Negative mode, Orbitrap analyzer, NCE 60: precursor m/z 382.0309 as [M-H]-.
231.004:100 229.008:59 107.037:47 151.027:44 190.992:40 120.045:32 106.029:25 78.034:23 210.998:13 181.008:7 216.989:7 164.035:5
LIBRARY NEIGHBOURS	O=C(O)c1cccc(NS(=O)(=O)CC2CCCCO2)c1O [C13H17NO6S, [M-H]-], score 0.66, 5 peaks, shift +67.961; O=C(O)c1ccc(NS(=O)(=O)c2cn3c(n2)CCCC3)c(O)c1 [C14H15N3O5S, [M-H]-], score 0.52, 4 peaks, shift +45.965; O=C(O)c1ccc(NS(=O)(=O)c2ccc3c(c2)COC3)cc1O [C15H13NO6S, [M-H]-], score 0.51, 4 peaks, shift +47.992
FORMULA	C15H8F7NO3
FRAGMENTS	231.004 C8H2F7-; 151.027 C7H5NO3-; 120.045 C7H6NO-; 107.037 C6H5NO-; 106.029 C6H4NO-
RDBE	9
SMILES	O=C(O)c1cc(NCc2c(F)c(F)c(C(F)(F)F)c(F)c2F)ccc1O
NAME	Nelonemdaz
